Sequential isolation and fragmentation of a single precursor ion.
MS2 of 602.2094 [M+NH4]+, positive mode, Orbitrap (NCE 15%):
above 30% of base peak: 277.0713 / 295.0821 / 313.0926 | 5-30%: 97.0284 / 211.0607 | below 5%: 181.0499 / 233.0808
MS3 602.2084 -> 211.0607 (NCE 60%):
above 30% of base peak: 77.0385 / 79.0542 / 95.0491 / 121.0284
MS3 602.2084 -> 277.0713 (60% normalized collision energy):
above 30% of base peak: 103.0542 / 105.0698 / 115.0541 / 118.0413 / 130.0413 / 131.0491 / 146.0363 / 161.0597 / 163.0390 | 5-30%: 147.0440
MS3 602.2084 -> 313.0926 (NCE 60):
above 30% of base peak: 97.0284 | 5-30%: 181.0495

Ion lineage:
C26H36NO15+ -(C16H25NO10)-> C10H11O5+
C26H36NO15+ -(C12H23NO9)-> C14H13O6+
C26H36NO15+ -(C12H19NO7)-> C14H17O8+
1. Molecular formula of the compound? C26H32O15
2. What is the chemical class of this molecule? Hydrolyzable tannins
3. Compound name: Seguinoside F
4. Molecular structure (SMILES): COc1cc(C(=O)OCC2(O)COC(OC3C(Oc4ccc(O)cc4)OC(CO)C(O)C3O)C2O)cc(OC)c1O
